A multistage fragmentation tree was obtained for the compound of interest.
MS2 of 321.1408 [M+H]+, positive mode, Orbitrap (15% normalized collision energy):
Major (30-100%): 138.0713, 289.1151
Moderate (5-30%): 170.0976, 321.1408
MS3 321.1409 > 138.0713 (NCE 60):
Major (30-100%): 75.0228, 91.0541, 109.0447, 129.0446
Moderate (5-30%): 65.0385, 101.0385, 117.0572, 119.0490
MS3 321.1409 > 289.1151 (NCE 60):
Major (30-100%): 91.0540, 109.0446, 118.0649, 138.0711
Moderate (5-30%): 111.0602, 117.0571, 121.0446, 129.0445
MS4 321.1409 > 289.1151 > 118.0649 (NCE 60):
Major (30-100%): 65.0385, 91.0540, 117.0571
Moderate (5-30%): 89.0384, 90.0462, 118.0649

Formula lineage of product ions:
C17H19F2N2O2+ -(C9H10FNO2)-> C8H9FN+
C17H19F2N2O2+ -(CH4O)-> C16H15F2N2O+ -(C8H7F2NO)-> C8H8N+
formula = C17H18F2N2O2
smiles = COC(CNC(=O)NCc1ccc(F)cc1)c1cccc(F)c1
